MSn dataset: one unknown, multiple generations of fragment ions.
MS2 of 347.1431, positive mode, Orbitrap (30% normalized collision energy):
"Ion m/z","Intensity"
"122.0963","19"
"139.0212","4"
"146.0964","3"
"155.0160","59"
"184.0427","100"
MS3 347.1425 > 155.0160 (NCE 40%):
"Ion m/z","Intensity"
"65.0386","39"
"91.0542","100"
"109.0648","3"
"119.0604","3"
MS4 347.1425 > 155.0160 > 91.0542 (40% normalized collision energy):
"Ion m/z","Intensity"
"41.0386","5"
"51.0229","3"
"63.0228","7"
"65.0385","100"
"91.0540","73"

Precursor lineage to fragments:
C18H23N2O3S+ -(C11H16N2O)-> C7H7O2S+ -(O2S)-> C7H7+
Question: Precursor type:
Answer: [M+H]+
Question: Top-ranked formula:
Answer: C18H22N2O3S
Question: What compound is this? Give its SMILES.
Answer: Cc1ccc(S(=O)(=O)NCCC(=O)Nc2c(C)cccc2C)cc1
